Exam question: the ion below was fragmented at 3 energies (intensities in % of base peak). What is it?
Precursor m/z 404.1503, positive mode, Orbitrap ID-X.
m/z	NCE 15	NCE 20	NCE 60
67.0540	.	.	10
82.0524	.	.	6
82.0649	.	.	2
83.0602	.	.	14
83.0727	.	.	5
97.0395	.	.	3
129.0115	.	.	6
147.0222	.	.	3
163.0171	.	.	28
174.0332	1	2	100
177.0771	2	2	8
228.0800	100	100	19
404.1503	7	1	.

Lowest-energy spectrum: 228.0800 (C9H14N3O2S+) on top. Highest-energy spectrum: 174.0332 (C5H8N3O2S+) on top.
ADDUCT	[M+H]+
FRAGMENTS	228.0800 C9H14N3O2S+; 174.0332 C5H8N3O2S+; 83.0602 C4H7N2+
FORMULA	C17H21N7O3S
SMILES	Cn1cc(-c2cnc(OC3CCN(S(=O)(=O)c4nccn4C)CC3)nc2)cn1
